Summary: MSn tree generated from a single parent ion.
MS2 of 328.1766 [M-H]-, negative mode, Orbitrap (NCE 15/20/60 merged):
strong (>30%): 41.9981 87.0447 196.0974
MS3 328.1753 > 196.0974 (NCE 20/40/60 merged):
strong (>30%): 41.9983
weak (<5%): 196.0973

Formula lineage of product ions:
C16H26NO6- -(C6H12O3)-> C10H14NO3-
{"formula": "C16H27NO6", "smiles": "CC(OC(=O)NCC1(CC(=O)O)CCCCC1)OC(=O)C(C)C", "name": "Gabapentin enacarbil"}
